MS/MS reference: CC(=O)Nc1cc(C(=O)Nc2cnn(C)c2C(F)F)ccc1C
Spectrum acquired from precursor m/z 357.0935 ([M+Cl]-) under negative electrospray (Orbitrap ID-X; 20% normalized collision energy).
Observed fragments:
266.0806 (23), 281.1045 (147), 301.1107 (142), 321.1170 (999)
